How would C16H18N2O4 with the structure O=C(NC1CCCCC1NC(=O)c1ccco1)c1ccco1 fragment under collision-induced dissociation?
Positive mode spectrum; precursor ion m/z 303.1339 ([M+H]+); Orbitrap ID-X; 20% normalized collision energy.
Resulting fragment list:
112.0392 17 C5H6NO2+
191.1179 24 C11H15N2O+
192.1019 73 C11H14NO2+
235.1079 13 C12H15N2O3+
257.0896 42
303.1321 100
